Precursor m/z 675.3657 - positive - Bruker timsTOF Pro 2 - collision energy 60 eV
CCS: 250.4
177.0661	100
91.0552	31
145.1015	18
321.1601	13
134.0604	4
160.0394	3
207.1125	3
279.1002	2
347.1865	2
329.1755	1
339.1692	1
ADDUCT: [2M+H]+
NEUTRAL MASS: 337.1790
FORMULA: C20H23N3O2
FRAGMENTS: 321.1601 C20H21N2O2+, 177.0661 C9H9N2O2+, 145.1015 C11H13+, 134.0604 C8H8NO+, 91.0552 C7H7+
DIAGNOSTIC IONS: 91.0552 = benzyl/tropylium
SMILES: NC(=O)c1cccc(CNC(=O)NC(c2ccccc2)C2CCC2)c1
NAME: 3-[({[cyclobutyl(phenyl)methyl]carbamoyl}amino)methyl]benzamide
